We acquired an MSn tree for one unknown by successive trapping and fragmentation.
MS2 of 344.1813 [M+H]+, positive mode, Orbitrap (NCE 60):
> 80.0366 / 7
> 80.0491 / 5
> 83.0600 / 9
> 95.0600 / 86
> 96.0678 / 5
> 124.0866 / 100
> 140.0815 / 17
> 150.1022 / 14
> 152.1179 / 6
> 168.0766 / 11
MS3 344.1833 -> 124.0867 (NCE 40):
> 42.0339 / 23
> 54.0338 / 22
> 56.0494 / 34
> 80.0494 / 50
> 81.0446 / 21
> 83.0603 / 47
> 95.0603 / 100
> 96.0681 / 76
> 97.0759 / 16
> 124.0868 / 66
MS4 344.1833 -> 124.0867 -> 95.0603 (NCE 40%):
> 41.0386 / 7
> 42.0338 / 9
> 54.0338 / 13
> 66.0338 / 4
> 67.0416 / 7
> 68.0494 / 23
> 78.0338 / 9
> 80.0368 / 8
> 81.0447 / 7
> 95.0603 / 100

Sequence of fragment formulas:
C16H22N7O2+ -(C10H12N4O2)-> C6H10N3+ -(CH3N)-> C5H7N2+
Composition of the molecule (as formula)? C16H21N7O2
Assigned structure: Cc1cc(N2CCC(NC(=O)c3cnc(N(C)C)cn3)C2=O)n(C)n1
